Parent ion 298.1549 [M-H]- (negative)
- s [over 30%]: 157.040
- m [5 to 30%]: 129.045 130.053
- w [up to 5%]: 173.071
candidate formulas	C12H21F4N3O (+0.3 ppm), C9H25N5O4S (-1.8 ppm), C17H21N3O2 (-4.0 ppm), C9H23ClFN7O (-5.0 ppm); 13 CHNOPSFCl formulas within 5 ppm
formula	C17H21N3O2
fragments	157.040 C9H5N2O-; 130.053 C8H6N2-; 129.045 C8H5N2-
smiles	Cc1ncc(-c2ccc(NC(=O)CCC3CCNC3)cc2)o1
instrument	Orbitrap ID-X
collision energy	NCE 60
